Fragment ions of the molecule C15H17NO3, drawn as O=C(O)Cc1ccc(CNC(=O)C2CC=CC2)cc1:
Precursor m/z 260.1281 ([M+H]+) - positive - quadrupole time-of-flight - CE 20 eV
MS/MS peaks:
mass | norm. int. | annotation
:-: | :-: | :-:
149.0599 | 100.0 | C9H9O2+
260.1284 | 20.0 | C15H18NO3+
214.1232 | 12.5 | C14H16NO+
107.0496 | 11.0 | C7H7O+
112.0760 | 7.4 | C6H10NO+
95.0497 | 2.5 | C6H7O+
105.0701 | 2.4 | C8H9+
124.0762 | 2.1 | C7H10NO+
